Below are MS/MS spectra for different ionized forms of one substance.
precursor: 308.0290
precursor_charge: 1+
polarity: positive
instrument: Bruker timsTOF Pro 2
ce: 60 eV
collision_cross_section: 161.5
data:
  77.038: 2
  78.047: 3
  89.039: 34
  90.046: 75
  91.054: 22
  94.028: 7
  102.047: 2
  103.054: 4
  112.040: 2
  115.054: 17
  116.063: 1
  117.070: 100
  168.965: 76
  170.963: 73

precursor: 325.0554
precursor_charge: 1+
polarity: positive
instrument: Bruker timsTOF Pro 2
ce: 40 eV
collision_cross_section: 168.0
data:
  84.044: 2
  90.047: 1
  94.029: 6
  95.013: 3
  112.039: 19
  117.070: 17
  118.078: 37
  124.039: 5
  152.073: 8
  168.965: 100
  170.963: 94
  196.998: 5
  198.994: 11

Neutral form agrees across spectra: 324.0483 from 308.0290 as [M+H-NH3]+, 324.0481 from 325.0554 as [M+H]+.
- Which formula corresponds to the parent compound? C14H17BrN2O2
- Write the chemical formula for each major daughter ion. from the [M+H-NH3]+ precursor, 168.965 C7H6Br+, 117.070 C9H9+, 115.054 C9H7+, 94.028 C5H4NO+, 91.054 C7H7+
- Give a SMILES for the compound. C(N)(=O)C1CC1C(=O)NCC(C)c1ccc(Br)cc1
- Proper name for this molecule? rac-(1R,2S)-N1-[2-(4-bromophenyl)propyl]cyclopropane-1,2-dicarboxamide
